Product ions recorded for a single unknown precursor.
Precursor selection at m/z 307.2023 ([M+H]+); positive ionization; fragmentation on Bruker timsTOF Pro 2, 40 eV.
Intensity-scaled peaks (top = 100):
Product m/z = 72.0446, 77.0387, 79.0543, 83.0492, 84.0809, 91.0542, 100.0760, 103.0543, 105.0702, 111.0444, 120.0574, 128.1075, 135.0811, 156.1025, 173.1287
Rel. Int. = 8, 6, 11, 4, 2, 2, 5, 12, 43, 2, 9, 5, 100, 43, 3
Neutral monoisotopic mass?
306.1943
Looking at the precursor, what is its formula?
C17H27N2O3+
Assigned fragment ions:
156.1025 C8H14NO2+, 135.0811 C9H11O+, 105.0702 C8H9+, 103.0543 C8H7+, 79.0543 C6H7+
What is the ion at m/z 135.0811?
C9H11O+
What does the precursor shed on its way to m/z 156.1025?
C9H13NO
Diagnostic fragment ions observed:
77.0387 = phenyl
Neutral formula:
C17H26N2O3
Count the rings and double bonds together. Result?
6
Which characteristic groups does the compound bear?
amide; methoxy; secondary amine; benzene ring
Translate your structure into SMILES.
COc1cccc(C(C)NCC2CCC(C(=O)N(C)C)O2)c1
